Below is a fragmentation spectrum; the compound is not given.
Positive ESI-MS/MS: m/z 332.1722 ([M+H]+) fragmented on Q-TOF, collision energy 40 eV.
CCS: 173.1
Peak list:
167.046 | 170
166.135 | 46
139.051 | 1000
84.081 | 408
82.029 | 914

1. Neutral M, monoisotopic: 331.1644
2. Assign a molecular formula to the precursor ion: C16H22N5O3+
3. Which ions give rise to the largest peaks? 167.046 C7H7N2O3+, 166.135 C9H16N3+, 139.051 C6H7N2O2+, 84.081 C5H10N+, 82.029 C4H4NO+
4. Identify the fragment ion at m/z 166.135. C9H16N3+
5. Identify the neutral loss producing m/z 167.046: C9H15N3
6. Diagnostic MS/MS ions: 84.081 = tetrahydropyridinium (piperidine type)
7. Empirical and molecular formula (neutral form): C16H21N5O3
8. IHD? 9
9. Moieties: amide, piperidine, pyrazole, pyrimidine
10. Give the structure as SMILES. Cc1cnn(C2CCCN(C(=O)Cn3ccc(=O)n(C)c3=O)C2)c1
